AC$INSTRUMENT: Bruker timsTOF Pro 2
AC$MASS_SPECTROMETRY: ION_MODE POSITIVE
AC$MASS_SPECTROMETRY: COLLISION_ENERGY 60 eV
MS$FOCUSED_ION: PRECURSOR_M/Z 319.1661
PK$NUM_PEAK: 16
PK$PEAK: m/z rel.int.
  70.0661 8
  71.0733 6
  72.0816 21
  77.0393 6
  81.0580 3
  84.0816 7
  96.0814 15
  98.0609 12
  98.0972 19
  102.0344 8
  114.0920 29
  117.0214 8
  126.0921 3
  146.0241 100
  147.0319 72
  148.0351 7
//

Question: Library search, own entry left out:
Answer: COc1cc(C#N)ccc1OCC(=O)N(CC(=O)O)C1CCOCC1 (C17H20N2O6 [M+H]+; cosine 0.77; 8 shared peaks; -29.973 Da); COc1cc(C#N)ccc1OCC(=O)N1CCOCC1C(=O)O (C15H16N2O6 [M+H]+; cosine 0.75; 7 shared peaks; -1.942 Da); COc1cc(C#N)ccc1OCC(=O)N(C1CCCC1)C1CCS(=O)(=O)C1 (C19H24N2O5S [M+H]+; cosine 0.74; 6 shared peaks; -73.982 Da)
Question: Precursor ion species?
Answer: [M+H]+
Question: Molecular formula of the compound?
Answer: C17H22N2O4
Question: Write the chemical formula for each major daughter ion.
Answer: 147.0319 C8H5NO2+; 146.0241 C8H4NO2+; 114.0920 C6H12NO+
Question: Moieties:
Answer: amide; methoxy; nitrile; benzene ring; morpholine
Question: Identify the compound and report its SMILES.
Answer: COc1cc(C#N)ccc1OCC(=O)N1CC(C)(C)OCC1C
